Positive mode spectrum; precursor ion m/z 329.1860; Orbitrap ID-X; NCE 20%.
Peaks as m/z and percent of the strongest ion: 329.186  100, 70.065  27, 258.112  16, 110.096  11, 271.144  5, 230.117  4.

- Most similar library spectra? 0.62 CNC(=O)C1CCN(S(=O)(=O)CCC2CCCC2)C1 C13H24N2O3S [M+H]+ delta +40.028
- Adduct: [M+H]+
- Monoisotopic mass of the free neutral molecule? 328.1787
- Candidate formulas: C19H24N2O3 (+0.1 ppm), C17H26F2N2S (+0.8 ppm), C9H22F2N8O3 (+1.3 ppm), C12H30ClN4O2P (-2.3 ppm); 19 CHNOPSFCl formulas within 5 ppm
- Suggest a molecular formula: C19H24N2O3
- Assigned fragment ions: 271.144 C16H19N2O2+, 258.112 C15H16NO3+, 230.117 C14H16NO2+, 110.096 C7H12N+, 70.065 C4H8N+
- Hallmark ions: 70.065 = pyrrolinium (proline/pyrrolidine immonium)
- rdbe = 9
- Functional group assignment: imide, alcohol, tertiary amine, benzene ring
- Best-matching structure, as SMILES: O=C1CC2(CCc3ccccc32)C(=O)N1CC(O)CN(C)C1CC1
